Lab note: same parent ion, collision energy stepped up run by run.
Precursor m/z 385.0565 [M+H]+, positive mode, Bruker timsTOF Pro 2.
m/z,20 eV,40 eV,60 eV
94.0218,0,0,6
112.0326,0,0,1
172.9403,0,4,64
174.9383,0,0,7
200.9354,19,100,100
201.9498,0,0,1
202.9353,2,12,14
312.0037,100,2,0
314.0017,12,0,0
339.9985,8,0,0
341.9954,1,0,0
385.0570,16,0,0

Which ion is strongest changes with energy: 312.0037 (C13H12BrFNO2+) at the low end, 200.9354 (C7H3BrFO+) at the high end.
Fragments	312.0037 C13H12BrFNO2+, 200.9354 C7H3BrFO+, 172.9403 C6H3BrF+
Formula	C16H18BrFN2O3
Smiles	CN(C)C(=O)C1CC2OCCC2N1C(=O)c1cc(F)ccc1Br
Name	(3aS,6aS)-4-(2-bromo-5-fluorobenzoyl)-N,N-dimethyl-hexahydro-2H-furo[3,2-b]pyrrole-5-carboxamide
